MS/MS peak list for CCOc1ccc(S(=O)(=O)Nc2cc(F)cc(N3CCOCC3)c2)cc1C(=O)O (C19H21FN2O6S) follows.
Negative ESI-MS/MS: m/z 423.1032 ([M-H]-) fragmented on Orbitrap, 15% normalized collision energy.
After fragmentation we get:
195.0946 (47, C10H12FN2O-), 258.0491 (6), 335.0890 (68), 351.0840 (30), 379.1156 (100), 423.1062 (25)
